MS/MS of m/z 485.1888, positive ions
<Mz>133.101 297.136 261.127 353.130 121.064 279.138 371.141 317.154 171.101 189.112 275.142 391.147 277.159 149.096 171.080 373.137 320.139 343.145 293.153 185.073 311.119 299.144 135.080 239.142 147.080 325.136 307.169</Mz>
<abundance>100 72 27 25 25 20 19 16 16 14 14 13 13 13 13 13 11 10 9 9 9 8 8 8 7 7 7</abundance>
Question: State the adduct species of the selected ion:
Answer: [M+H]+
Question: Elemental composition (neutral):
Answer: C25H31ClF2O5
Question: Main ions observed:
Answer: 371.141 C22H24ClO3+, 133.101 C10H13+, 121.064 C8H9O+
Question: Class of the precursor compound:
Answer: Pregnane steroids
Question: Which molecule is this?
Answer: Halobetasol propionate
Question: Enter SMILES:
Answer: CCC(=O)OC1(C(=O)CCl)C(C)CC2C3CC(F)C4=CC(=O)C=CC4(C)C3(F)C(O)CC21C
Question: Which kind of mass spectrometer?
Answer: Orbitrap ID-X
Question: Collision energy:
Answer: NCE 15%
